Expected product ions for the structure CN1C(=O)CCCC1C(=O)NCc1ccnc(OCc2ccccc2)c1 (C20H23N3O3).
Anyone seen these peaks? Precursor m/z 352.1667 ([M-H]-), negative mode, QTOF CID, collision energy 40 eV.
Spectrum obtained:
productMz = { 352.166, 261.113, 184.077, 149.036, 121.041, 119.025, 107.037, 93.023, 83.050, 81.034 };
relInt = { 5, 6, 6, 100, 22, 4, 4, 8, 8, 4 };
CCS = 196.4
